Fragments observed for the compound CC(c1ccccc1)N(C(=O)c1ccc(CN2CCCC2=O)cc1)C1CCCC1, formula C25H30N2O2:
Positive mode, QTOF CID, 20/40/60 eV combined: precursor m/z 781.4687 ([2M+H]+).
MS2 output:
strong (>30%): 287.175 [C17H23N2O2+] 391.238 [C25H31N2O2+]
medium (5-30%): 202.087 [C12H12NO2+] 219.113 [C12H15N2O2+]
weak (<5%): 105.070 [C8H9+]
